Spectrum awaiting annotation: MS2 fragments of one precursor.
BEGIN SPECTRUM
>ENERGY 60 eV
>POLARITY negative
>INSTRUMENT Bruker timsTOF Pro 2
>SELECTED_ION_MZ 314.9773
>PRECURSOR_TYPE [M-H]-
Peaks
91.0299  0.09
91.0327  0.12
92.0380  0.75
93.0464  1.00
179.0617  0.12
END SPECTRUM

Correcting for [M-H]-, the parent compound comes out at 314.9773 + 1.0073 = 315.9846 Da.
formula_candidates=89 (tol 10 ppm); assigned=C12H10Cl2N2O2S; error=+1.8 ppm; rdbe=8
The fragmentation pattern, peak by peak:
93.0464 C5H5N2-, loss of C7H4Cl2O2S
92.0380 C5H4N2-, loss of C7H5Cl2O2S
91.0299 C5H3N2-, loss of C7H6Cl2O2S
Substructures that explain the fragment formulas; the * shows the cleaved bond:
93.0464 *Nc1ccncc1
92.0380 *Nc1ccncc1
91.0299 *Nc1ccncc1
Annotated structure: 2,4-dichloro-3-methyl-N-(pyridin-4-yl)benzene-1-sulfonamide (C12H10Cl2N2O2S), Cc1c(Cl)ccc(S(=O)(=O)Nc2ccncc2)c1Cl
